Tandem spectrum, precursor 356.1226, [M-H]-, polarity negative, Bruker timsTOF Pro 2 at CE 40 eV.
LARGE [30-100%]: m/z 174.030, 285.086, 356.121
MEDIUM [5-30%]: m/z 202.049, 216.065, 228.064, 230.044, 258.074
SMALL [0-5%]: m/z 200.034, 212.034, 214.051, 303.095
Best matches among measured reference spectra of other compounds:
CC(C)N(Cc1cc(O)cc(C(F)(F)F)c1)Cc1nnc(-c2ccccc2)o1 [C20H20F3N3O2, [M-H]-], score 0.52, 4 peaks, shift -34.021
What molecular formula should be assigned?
C16H18F3N3O3
Which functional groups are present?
phenol, tertiary amine, benzene ring, morpholine, trifluoromethyl
Q: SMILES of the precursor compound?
CCc1nnc(C2CN(Cc3cc(O)cc(C(F)(F)F)c3)CCO2)o1
